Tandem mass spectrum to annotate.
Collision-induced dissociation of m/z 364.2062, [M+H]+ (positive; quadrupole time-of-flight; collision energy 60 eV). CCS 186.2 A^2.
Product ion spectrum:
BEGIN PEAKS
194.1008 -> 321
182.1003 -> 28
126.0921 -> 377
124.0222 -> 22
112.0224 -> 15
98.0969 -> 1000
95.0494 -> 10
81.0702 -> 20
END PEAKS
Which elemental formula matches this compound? C19H29N3O2S. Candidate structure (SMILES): C1CCCC(c2csc(CCNC(=O)CN3CCCCCC3=O)n2)C1.
